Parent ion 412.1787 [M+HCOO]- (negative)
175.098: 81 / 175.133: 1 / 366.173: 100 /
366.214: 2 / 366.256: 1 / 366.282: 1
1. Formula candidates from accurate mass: C20H22FN5O (-0.9 ppm), C11H25N7O7 (-2.9 ppm), C17H28F3NO2S (+3.3 ppm), C19H29NO4S (-3.4 ppm), C9H25ClF3N9O (-4.8 ppm); 23 CHNOPSFCl formulas within 5 ppm
2. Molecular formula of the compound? C20H22FN5O
3. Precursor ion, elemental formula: C21H23FN5O3-
4. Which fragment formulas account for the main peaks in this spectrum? 366.173 C20H21FN5O-; 175.098 C9H11N4-
5. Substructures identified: urea, benzene ring, pyridine, aryl fluoride
6. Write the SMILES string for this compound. CC(C)c1nnc2ccc(NC(=O)NC3CC(c4cccc(F)c4)C3)cn12
7. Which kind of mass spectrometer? Orbitrap ID-X
8. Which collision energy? NCE 20
